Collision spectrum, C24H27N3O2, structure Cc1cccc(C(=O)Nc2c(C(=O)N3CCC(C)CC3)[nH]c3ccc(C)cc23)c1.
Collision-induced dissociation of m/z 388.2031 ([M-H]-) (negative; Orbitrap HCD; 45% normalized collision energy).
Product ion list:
intense [30-100%] at m/z 289.0961.
moderate [5-30%] at m/z 262.1093 261.1015 116.0497.
faint [0-5%] at m/z 171.0551 245.1066 170.0473 260.0936 388.2010.
